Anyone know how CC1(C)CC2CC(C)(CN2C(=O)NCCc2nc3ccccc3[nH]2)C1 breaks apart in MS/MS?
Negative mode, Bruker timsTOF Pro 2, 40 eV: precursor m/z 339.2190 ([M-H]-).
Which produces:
130.054  6
131.062  100
186.068  35
339.220  5
